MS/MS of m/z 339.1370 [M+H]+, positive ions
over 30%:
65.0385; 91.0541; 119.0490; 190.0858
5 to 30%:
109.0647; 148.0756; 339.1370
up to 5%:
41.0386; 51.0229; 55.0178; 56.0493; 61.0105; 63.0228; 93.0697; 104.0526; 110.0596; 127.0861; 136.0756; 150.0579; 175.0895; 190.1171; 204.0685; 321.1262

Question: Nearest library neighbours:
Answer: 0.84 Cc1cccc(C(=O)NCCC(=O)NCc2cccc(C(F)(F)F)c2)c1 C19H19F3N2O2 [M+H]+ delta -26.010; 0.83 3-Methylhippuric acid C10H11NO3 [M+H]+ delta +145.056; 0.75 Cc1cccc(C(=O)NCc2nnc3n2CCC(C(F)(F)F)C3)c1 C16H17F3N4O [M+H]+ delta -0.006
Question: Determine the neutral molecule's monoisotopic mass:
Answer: 338.1300
Question: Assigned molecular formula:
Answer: C16H22N2O4S
Question: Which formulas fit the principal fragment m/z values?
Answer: 190.0858 C11H12NO2+, 119.0490 C8H7O+, 91.0541 C7H7+
Question: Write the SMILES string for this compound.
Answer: CSCCC(NC(=O)CCNC(=O)c1ccc(C)cc1)C(=O)O
Question: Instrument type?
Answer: Orbitrap ID-X, MSn scans merged into one pseudo-MS2
Question: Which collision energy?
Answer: NCE 15/20/30/40/60 merged
